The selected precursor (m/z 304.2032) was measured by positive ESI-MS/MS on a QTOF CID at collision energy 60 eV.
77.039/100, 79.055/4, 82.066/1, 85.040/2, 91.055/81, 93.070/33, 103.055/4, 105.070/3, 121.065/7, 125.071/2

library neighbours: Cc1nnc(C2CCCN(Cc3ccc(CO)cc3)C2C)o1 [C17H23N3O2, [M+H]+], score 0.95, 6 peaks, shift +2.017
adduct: [M+H]+
formula: C17H25N3O2
fragments: 121.065 C8H9O+; 93.070 C7H9+; 91.055 C7H7+; 79.055 C6H7+; 77.039 C6H5+
diagnostic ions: 91.055 = benzyl/tropylium, 77.039 = phenyl
groups: alcohol, tertiary amine, urea, benzene ring, piperidine
smiles: CC(C)N1C(=O)NC2CN(Cc3ccc(CO)cc3)CCC21
